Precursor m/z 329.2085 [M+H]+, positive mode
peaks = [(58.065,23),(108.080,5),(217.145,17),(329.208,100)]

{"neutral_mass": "328.2012", "candidate_formulas": "C17H24N6O (+0.2 ppm), C9H26ClFN10 (-0.7 ppm), C9H28N8O3S (+2.2 ppm), C22H26F2 (+2.9 ppm), C16H28F4O2 (-4.0 ppm); 13 CHNOPSFCl formulas within 5 ppm", "formula": "C17H24N6O", "smiles": "C12CN(Cc3nc(C(C)C)no3)CC1CN(c1ccc(C)nn1)C2", "instrument": "Orbitrap ID-X", "collision_energy": "20% (normalized)"}
